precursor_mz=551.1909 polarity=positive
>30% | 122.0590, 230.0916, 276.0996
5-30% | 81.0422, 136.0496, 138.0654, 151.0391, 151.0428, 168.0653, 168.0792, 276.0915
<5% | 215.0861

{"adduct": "[2M+H]+", "formula": "C13H13N3O4", "fragments": "276.0996 C13H14N3O4+", "groups": "carboxylic acid; amide; furan; pyrazole", "name": "5-[2-(1H-pyrazol-5-yl)acetyl]-4H,5H,6H,7H-furo[3,2-c]pyridine-4-carboxylic acid", "smiles": "O=C(O)C1c2ccoc2CCN1C(=O)Cc1ccn[nH]1", "instrument": "Bruker timsTOF Pro 2", "collision_energy": "20/40/60 eV combined", "ccs": "217.1"}
